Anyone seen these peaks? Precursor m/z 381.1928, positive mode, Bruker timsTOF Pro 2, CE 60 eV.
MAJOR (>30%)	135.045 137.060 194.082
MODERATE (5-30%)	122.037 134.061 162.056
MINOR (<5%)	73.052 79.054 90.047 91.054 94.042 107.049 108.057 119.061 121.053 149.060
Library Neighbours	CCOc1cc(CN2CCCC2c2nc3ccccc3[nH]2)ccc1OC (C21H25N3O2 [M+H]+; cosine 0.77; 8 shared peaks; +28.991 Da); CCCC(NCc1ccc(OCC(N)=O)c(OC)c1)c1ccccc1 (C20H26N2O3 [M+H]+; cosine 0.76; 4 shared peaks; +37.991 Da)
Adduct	[M+H]+
Formula	C21H24N4O3
Fragments	194.082 C10H12NO3+, 137.060 C8H9O2+, 135.045 C8H7O2+
Rdbe	12
Groups	amide; methoxy; tertiary amine; benzene ring; pyrrolidine; imidazole
Smiles	COc1ccc(CN2CCCC2c2nc3ccccc3[nH]2)cc1OCC(N)=O
Name	2-(5-{[2-(1H-1,3-benzodiazol-2-yl)pyrrolidin-1-yl]methyl}-2-methoxyphenoxy)acetamide
